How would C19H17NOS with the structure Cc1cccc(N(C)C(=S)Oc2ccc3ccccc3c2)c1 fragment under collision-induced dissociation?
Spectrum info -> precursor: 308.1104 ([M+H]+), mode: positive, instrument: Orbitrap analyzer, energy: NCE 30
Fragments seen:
- ABUNDANT, >30%: 120.0804 [C8H10N+] / 148.0753 / 164.0525 [C9H10NS+]
- LESS ABUNDANT, 5-30%: 180.0475 [C9H10NOS+]
- LOW ABUNDANCE, <5%: 91.0541 [C7H7+] / 109.0643 / 123.0259
